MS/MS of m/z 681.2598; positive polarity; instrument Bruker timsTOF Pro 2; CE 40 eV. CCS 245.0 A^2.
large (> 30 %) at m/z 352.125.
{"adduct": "[2M+Na]+", "formula": "C15H18F3N3O2", "precursor_ion": "C30H36F6N6NaO4+"}
